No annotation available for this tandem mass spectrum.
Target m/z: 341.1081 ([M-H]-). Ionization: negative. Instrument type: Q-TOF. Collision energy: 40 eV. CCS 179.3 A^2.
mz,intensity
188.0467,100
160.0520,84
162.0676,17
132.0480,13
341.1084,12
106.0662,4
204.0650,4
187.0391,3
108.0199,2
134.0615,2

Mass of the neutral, [M-H]- basis: 341.1081 + 1.0073 = 342.1154 Da
Even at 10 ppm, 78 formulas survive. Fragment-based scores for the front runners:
C17H18N4O2S +1.0 ppm, 100%
C10H18N10S2 -1.0 ppm, 100%
C12H21F3N4S2 -1.7 ppm, 100%
C12H19ClN8S +3.5 ppm, 100%
C14H16F2N4O4 +4.1 ppm, 100%
The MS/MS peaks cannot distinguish C17H18N4O2S from C10H18N10S2. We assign C17H18N4O2S (+1.0 ppm error, RDBE 11).
Fragment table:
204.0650 C9H8N4O2-, loss of C8H9S
188.0467 C9H6N3O2-, loss of C8H11NS
162.0676 C8H8N3O-, loss of C9H9NOS
160.0520 C8H6N3O-, loss of C9H11NOS
Structural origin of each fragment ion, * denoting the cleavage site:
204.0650 *NC(=O)Cc1c(C)[nH]c2ccnn2c1=O
188.0467 *C(=O)Cc1c(C)[nH]c2ccnn2c1=O
162.0676 *Cc1c(C)[nH]c2ccnn2c1=O
160.0520 *Cc1c(C)[nH]c2ccnn2c1=O
What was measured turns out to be Cc1[nH]c2ccnn2c(=O)c1CC(=O)NC1CCCc2sccc21, i.e. C17H18N4O2S.
